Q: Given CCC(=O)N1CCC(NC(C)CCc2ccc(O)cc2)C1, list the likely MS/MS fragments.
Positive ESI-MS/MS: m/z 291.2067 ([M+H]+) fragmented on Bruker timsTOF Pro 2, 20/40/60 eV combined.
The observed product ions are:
mass=70.065 RelativeIntensity=0.16
mass=77.039 RelativeIntensity=0.14
mass=79.054 RelativeIntensity=0.03
mass=87.092 RelativeIntensity=0.18
mass=107.049 RelativeIntensity=1.00
mass=126.092 RelativeIntensity=0.08
mass=143.118 RelativeIntensity=0.39
mass=291.207 RelativeIntensity=0.52
